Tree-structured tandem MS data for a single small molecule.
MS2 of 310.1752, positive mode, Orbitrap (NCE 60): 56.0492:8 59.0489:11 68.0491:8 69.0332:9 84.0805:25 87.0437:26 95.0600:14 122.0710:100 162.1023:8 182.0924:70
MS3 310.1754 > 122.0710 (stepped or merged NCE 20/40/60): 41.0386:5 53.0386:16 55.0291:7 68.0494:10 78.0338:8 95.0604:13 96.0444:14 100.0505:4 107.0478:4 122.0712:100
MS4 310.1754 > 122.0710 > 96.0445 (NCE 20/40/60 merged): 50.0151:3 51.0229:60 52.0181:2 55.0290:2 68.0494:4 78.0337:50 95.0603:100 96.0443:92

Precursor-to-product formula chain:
C15H24N3O4+ -(C9H16O4)-> C6H8N3+
Q: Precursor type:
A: [M+H]+
Q: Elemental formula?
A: C15H23N3O4
Q: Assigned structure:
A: COC(=O)C1CCn2c(nnc2C2(OC(C)C)CCOC2)C1
Q: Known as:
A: methyl 3-[3-(propan-2-yloxy)oxolan-3-yl]-5H,6H,7H,8H-[1,2,4]triazolo[4,3-a]pyridine-7-carboxylate
